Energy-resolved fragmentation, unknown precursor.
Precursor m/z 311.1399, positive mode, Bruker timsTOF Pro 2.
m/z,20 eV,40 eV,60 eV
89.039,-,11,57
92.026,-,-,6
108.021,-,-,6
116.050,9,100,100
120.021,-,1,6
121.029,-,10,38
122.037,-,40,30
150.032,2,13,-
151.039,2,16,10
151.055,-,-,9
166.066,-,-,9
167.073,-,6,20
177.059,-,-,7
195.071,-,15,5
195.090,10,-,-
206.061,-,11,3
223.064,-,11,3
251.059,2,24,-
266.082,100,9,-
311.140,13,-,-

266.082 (C16H12NO3+) is most intense at low collision energy but is overtaken by 116.050 (C8H6N+) at high collision energy.
{"adduct": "[M+H]+", "fragments": "266.082 C16H12NO3+, 223.064 C14H9NO2+, 206.061 C14H8NO+, 151.039 C8H7O3+, 122.037 C7H6O2+, 121.029 C7H5O2+, 116.050 C8H6N+, 89.039 C7H5+", "formula": "C18H18N2O3", "smiles": "COc1cccc(C(=O)N(C)C)c1OCc1ccccc1C#N"}
